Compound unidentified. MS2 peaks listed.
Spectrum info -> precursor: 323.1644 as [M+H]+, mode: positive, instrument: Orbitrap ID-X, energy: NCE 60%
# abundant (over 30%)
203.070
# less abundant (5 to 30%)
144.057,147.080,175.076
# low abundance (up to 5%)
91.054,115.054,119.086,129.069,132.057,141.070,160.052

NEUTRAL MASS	322.1569
PRECURSOR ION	C21H23O3+
FRAGMENTS	203.070 C12H11O3+; 175.076 C11H11O2+; 147.080 C10H11O+; 144.057 C10H8O+; 91.054 C7H7+
FORMULA	C21H22O3
SMILES	Cc1c(Cc2ccccc2)c(=O)oc2c(C)c(OC(C)C)ccc12
NAME	3-benzyl-7-isopropoxy-4,8-dimethyl-2H-chromen-2-one
